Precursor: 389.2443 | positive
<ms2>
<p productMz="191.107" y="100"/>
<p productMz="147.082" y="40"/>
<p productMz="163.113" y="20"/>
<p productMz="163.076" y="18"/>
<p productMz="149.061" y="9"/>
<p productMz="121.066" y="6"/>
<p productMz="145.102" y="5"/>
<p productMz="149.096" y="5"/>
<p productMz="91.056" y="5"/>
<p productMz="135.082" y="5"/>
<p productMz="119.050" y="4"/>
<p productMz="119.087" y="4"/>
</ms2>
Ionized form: [M+H]+. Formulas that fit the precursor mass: C22H32N2O4 (+2.1 ppm), C15H29FN8O3 (+6.1 ppm), C13H31F3N8S (+6.6 ppm), C20H31F3N2O2 (+8.4 ppm); 43 CHNOPSFCl formulas within 10 ppm. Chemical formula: C22H32N2O4. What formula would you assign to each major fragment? 191.107 C12H15O2+, 163.113 C11H15O+, 147.082 C10H11O+. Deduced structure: CCOc1cc2c(cc1CN1CCC(C(=O)N3CCOCC3)CC1)OC(C)C2. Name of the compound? 4-{1-[(5-ethoxy-2-methyl-2,3-dihydro-1-benzofuran-6-yl)methyl]piperidine-4-carbonyl}morpholine. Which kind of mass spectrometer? Bruker timsTOF Pro 2. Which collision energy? 40 eV. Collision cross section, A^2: 197.9.
